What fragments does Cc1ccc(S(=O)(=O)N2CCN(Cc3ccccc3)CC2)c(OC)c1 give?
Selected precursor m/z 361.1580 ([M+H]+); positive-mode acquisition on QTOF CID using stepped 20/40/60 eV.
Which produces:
peak 83.0604 8 [C4H7N2+]
peak 84.0680 4 [C4H8N2+]
peak 91.0543 100 [C7H7+]
peak 120.0811 4 [C8H10N+]
peak 121.0653 6 [C8H9O+]
peak 134.0969 31 [C9H12N+]
peak 175.1234 6 [C11H15N2+]
peak 176.1308 4 [C11H16N2+]
peak 361.1581 94 [C19H25N2O3S+]
Ion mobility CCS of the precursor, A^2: 183.8
